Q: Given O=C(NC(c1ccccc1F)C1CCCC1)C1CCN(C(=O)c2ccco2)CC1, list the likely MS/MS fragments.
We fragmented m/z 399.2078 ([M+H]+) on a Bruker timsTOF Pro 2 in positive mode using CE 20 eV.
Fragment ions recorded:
81.070 | 4% <C6H9+>
109.045 | 15% <C7H6F+>
112.076 | 3% <C6H10NO+>
177.108 | 53% <C12H14F+>
178.086 | 4% <C10H12NO2+>
206.082 | 20% <C11H12NO3+>
223.108 | 100% <C11H15N2O3+>
399.208 | 54% <C23H28FN2O3+>
